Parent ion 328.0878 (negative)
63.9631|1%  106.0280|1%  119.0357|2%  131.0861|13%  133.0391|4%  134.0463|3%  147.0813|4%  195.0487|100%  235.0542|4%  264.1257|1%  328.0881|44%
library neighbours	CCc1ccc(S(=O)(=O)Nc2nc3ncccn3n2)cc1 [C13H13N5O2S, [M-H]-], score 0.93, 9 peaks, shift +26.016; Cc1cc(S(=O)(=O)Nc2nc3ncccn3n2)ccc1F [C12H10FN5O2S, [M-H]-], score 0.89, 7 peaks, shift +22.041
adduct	[M-H]-
neutral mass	329.0946
candidate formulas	C15H12F5N3 (-0.2 ppm), C15H15N5O2S (+1.3 ppm), C10H10F3N9O (-2.9 ppm), C9H17F2N5O4S (-5.6 ppm), C18H17FNO2P (-9.2 ppm); 63 CHNOPSFCl formulas within 10 ppm
formula	C15H15N5O2S
smiles	O=S(=O)(Nc1nc2cnccn2n1)c1ccc2c(c1)CCCC2
instrument	Bruker timsTOF Pro 2
collision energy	40 eV
ccs	179.7
